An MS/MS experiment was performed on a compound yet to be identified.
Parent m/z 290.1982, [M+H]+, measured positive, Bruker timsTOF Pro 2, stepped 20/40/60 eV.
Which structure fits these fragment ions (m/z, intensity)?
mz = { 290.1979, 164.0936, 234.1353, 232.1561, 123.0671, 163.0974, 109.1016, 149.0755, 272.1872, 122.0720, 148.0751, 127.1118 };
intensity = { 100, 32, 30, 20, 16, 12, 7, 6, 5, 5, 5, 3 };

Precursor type [M+H]+; M(neutral) = 290.1982 - 1.0073 = 289.1909 Da.
8 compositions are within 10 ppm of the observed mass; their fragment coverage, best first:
C15H23N5O +2.3 ppm, 87%
C15H31NS2 +3.9 ppm, 26%
C14H27NO5 +6.9 ppm, 19%
C12H24FN5O2 -1.7 ppm, 7%
C15H31NS2 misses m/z 164.0936; C15H23N5O gets it as C7H10N5+.
The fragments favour C15H23N5O (+2.3 ppm; RDBE 7).
Key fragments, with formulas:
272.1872 C15H22N5+, loss of water (H2O)
234.1353 C11H16N5O+, loss of C4H8
232.1561 C12H18N5+, loss of C3H6O
164.0936 C7H10N5+, loss of C8H14O
109.1016 C8H13+, loss of C7H11N5O
We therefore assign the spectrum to CC1(C)OC(C)(C)CC1Nc1cc(CC)nc2ncnn12, a compound of formula C15H23N5O.
Some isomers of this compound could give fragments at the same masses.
